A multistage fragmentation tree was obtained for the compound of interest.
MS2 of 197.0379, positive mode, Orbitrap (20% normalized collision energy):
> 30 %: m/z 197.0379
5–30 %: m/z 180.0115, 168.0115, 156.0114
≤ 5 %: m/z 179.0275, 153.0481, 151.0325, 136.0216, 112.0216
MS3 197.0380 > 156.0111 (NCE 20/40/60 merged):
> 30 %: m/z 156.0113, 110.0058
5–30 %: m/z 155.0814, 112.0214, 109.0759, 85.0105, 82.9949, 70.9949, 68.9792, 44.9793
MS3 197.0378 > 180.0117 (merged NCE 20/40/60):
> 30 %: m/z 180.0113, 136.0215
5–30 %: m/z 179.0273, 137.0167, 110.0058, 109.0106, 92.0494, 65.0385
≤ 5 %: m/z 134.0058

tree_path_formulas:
C8H9N2O2S+ -(C2H3N)-> C6H6NO2S+
C8H9N2O2S+ -(H3N)-> C8H6NO2S+
Adduct: [M+H]+
Formula: C8H8N2O2S
Smiles: O=C(O)c1cc2c(C)nn(C)c2s1
